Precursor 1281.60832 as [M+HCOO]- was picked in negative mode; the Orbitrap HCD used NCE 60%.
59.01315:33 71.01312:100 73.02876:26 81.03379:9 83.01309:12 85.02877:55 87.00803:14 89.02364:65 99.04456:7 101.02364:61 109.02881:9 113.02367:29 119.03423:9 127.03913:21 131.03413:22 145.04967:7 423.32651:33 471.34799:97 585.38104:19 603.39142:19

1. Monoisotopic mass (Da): 1236.6139
2. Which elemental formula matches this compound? C59H96O27
3. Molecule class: Prenol lipids
4. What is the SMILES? CC1OC(OC2C(OC3CCC4(C)C(CCC5(C)C4CC=C4C6CC(C)(C)CCC6(C(=O)OC6OC(COC7OC(CO)C(O)C(O)C7O)C(O)C(O)C6O)CCC45C)C3(C)CO)OCC(O)C2O)C(O)C(OC2OC(CO)C(O)C(O)C2O)C1O
5. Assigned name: Macranthoidin A
